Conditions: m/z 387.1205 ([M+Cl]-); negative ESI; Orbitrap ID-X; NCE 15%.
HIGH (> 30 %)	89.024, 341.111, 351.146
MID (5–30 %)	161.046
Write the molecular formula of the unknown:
C17H19F3N4O
Give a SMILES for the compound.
Cn1nc(-c2cccnc2)cc1C(=O)NC1(C(F)(F)F)CCCCC1
